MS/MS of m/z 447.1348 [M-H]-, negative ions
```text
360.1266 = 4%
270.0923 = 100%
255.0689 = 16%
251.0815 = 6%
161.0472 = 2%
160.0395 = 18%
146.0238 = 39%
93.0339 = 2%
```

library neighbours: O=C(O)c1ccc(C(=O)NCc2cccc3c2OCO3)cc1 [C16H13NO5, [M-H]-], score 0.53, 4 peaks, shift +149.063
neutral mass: 448.1435
formula: C25H21FN2O5
fragments: 160.0395 C9H6NO2-; 146.0238 C8H4NO2-
groups: amide; lactam; benzene ring; aryl fluoride
smiles: O=C(COc1cccc2c1CCN(Cc1ccc(F)cc1)C2=O)Nc1ccc2c(c1)OCO2
instrument: Orbitrap ID-X
collision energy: NCE 60
